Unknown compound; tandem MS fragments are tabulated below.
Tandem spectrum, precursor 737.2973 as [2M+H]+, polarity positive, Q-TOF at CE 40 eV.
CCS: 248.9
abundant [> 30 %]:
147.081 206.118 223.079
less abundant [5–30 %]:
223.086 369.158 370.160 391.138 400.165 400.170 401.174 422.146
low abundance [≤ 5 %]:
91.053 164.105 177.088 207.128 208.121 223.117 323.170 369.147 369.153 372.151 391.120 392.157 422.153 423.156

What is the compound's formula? C17H19F3N4O2
Does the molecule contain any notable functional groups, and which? urea; benzene ring; pyrazole; trifluoromethyl
Report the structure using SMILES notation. Cn1cc(C(NC(=O)NC2CCCOc3ccccc32)C(F)(F)F)cn1
Compound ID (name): 1-(2,3,4,5-tetrahydro-1-benzoxepin-5-yl)-3-[2,2,2-trifluoro-1-(1-methyl-1H-pyrazol-4-yl)ethyl]urea
